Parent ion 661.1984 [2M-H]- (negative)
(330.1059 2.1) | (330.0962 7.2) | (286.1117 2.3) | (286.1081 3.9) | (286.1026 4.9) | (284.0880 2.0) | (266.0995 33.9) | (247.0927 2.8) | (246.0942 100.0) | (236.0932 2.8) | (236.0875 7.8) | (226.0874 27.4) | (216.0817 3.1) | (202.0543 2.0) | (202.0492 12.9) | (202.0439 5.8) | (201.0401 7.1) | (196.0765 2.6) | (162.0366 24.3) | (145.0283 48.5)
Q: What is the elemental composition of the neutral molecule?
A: C15H16F3NO4
Q: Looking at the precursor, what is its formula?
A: C30H31F6N2O8-
Q: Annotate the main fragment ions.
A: 330.0962 C15H15F3NO4-; 266.0995 C14H14F2NO2-; 226.0874 C14H12NO2-
Q: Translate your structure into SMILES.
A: O=C(O)CN(C(=O)c1cccc(C(F)(F)F)c1)C1CCOCC1
Q: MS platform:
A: Bruker timsTOF Pro 2
Q: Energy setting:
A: 60 eV
Q: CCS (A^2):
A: 248.4
